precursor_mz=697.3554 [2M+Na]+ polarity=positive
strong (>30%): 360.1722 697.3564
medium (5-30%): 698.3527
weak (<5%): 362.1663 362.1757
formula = C17H27N3O2S
instrument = Bruker timsTOF Pro 2
collision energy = 20 eV
ccs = 275.2
